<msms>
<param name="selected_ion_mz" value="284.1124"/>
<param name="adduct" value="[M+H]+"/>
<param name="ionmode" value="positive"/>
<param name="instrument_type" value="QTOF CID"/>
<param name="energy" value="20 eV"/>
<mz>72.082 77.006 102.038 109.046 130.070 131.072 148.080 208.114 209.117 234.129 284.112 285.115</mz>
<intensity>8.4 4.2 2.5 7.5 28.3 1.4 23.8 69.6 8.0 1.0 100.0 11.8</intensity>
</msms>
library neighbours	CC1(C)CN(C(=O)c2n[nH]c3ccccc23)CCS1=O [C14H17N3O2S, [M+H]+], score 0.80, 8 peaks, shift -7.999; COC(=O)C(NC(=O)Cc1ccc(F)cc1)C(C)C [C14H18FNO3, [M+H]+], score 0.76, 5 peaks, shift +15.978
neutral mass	283.1042
candidate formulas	C14H18FNO2S (+3.2 ppm), C10H18FNO7 (-5.7 ppm), C14H13N5O2 (-6.4 ppm), C11H16F3NO4 (+7.0 ppm), C9H21N3O3S2 (+9.5 ppm); 21 CHNOPSFCl formulas within 10 ppm
formula	C14H18FNO2S
fragments	208.114 C12H15FNO+; 148.080 C6H14NOS+; 130.070 C6H12NS+; 109.046 C7H6F+; 77.006 C2H5OS+; 72.082 C4H10N+
diagnostic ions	109.046 = fluorobenzyl
smiles	CC1(C)CN(C(=O)Cc2cccc(F)c2)CCS1=O
